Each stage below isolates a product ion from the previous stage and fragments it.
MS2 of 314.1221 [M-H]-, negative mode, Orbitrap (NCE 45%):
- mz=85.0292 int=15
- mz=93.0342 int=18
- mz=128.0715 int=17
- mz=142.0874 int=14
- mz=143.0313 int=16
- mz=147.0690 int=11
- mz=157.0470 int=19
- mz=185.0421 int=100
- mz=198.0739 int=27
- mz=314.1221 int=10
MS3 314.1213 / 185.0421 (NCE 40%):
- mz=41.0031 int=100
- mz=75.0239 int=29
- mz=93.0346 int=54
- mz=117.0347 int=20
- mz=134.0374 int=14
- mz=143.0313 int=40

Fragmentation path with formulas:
C15H18F2NO4-, minus C6H11NO2 gives C9H7F2O2-
Q: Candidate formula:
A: C15H19F2NO4
Q: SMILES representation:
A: O=C(O)CCCN1CCOC(c2ccc(OC(F)F)cc2)C1
